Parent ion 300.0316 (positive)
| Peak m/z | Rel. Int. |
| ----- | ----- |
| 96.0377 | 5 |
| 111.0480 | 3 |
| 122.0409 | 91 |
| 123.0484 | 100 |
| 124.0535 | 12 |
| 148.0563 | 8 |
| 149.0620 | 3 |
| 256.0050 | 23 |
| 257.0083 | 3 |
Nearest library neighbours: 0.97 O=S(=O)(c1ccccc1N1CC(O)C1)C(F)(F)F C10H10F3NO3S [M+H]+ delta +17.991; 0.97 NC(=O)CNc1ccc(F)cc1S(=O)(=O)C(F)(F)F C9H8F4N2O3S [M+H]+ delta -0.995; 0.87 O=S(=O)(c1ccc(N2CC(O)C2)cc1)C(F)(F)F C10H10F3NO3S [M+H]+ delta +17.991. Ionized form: [M+H]+. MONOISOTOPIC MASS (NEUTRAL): 299.0239. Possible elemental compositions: C12H7F2NO6 (+0.6 ppm), C10H9F4NO3S (+1.3 ppm), C8H6FN7O3S (+2.1 ppm), C13H3F2N5O2 (-3.9 ppm); 56 CHNOPSFCl formulas within 10 ppm. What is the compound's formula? C10H9F4NO3S. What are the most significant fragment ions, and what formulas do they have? 256.0050 C8H6F4NO2S+, 123.0484 C7H6FN+. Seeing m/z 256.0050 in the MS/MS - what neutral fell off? C2H4O. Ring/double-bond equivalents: 5. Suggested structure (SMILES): O=S(=O)(c1cc(F)ccc1N1CC(O)C1)C(F)(F)F. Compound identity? 1-(4-fluoro-2-trifluoromethanesulfonylphenyl)azetidin-3-ol. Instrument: Bruker timsTOF Pro 2. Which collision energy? 40 eV. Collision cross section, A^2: 151.8.
